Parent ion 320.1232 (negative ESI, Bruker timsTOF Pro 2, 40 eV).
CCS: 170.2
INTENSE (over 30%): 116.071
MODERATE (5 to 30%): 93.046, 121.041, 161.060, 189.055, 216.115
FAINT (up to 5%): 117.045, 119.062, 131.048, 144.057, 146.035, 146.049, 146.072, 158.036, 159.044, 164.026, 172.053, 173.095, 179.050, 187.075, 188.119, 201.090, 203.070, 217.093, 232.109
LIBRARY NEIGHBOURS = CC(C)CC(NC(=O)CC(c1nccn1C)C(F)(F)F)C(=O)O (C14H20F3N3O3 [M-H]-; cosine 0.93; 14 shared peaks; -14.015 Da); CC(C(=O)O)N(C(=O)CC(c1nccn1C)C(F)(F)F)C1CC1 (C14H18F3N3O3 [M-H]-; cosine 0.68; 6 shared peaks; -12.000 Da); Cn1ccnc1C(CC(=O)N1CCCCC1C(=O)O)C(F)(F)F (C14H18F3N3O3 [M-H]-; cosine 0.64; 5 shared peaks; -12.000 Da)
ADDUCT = [M-H]-
NEUTRAL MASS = 321.1300
FORMULA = C13H18F3N3O3
FRAGMENTS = 188.119 C11H14N3-; 116.071 C5H10NO2-
SMILES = CCCC(NC(=O)CC(c1nccn1C)C(F)(F)F)C(=O)O
